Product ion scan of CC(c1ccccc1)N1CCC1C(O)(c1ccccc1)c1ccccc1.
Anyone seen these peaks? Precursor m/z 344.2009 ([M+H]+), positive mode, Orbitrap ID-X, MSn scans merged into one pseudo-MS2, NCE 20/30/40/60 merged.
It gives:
(51.023,34) C4H3+, (77.039,26) C6H5+, (79.054,16) C6H7+, (95.049,35),
(103.054,10) C8H7+, (105.033,92) C7H5O+, (105.070,73) C8H9+, (152.062,23),
(165.070,21) C13H9+, (166.078,7) C13H10+, (167.086,49) C13H11+, (223.112,100) C16H15O+
